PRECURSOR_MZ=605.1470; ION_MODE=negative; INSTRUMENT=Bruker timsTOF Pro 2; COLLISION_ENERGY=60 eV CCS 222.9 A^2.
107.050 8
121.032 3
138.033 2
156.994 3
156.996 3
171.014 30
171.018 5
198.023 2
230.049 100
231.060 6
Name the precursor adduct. [2M-H]-
Monoisotopic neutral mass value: 303.0777
Formula: C12H17NO6S
What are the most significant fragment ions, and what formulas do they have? 230.049 C9H12NO4S-, 156.996 C6H5O3S-, 107.050 C7H7O-
Best-matching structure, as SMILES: N(C)(CCC(=O)O)S(=O)(=O)c1cccc(OC)c1OC
